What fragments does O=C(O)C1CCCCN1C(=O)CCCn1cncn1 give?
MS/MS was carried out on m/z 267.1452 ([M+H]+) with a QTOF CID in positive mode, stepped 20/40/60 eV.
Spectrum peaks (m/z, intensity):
strong (>30%): 198.114 [C10H16NO3+]
medium (5-30%): 84.082 [C5H10N+] 128.071 [C6H10NO2+]
weak (<5%): 138.067 [C6H8N3O+]
Ion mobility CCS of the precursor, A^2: 156.8
